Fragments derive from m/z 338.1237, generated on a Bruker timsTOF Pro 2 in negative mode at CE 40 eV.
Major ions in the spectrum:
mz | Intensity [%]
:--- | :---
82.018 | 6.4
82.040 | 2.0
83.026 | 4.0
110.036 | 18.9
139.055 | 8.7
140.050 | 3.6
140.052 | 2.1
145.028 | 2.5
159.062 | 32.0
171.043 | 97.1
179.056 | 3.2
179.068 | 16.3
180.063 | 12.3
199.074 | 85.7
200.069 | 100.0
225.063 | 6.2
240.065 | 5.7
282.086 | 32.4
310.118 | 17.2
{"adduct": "[M-H]-", "formula": "C15H16F3N5O", "smiles": "O=C(Cn1cnnn1)NCC1(c2cccc(C(F)(F)F)c2)CCC1"}
